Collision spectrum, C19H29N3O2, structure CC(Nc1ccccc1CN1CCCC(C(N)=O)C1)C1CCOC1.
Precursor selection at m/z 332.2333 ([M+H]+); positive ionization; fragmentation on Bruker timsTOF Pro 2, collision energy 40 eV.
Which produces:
'83.0498': 2 [C5H7O+]
'97.0657': 7 [C6H9O+]
'120.0816': 15 [C8H10N+]
'129.1029': 2 [C6H13N2O+]
'132.0819': 16 [C9H10N+]
'134.0975': 51 [C9H12N+]
'144.0816': 4 [C10H10N+]
'145.0886': 3 [C10H11N+]
'146.0973': 3 [C10H12N+]
'158.0971': 6 [C11H12N+]
'159.1047': 7 [C11H13N+]
'160.1124': 3 [C11H14N+]
'171.1055': 3 [C12H13N+]
'174.1287': 22 [C12H16N+]
'186.1287': 9 [C13H16N+]
'204.1390': 100 [C13H18NO+]
